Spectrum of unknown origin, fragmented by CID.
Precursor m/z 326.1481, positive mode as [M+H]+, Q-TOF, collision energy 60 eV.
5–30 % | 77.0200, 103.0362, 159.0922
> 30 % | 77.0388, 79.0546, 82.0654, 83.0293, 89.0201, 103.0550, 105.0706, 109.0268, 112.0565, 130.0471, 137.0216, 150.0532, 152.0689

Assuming [M+H]+, subtracting the adduct gives 326.1481 - 1.0073 = 325.1408 Da for the neutral.
10 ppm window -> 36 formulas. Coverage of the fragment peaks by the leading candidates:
C13H19F4N3O2 -1.6 ppm, 92%
C16H18F3N3O +1.9 ppm, 100%
C14H23F3NO2P -3.2 ppm, 92%
C9H15F4N9 +6.7 ppm, 91%
C13H22F3N3OS -8.4 ppm, 92%
The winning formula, C16H18F3N3O, shows a +1.9 ppm deviation and RDBE 8.
Interpretation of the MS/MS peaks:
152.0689 C6H9F3N+, loss of C10H10N2O
109.0268 C4H4F3+, loss of C12H15N3O
89.0201 C4H3F2+, loss of C12H16FN3O
79.0546 C6H7+, loss of C10H12F3N3O
77.0388 C6H5+, loss of C10H14F3N3O; phenyl
Which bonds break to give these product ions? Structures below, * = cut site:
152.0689 *C1CN(C)CC1C(F)(F)F
79.0546 *c1ccc(*)cc1
77.0388 *c1ccc(*)cc1
This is 3-(4-ethylphenyl)-5-[1-methyl-4-(trifluoromethyl)pyrrolidin-3-yl]-1,2,4-oxadiazole (C16H18F3N3O): CCc1ccc(-c2noc(C3CN(C)CC3C(F)(F)F)n2)cc1
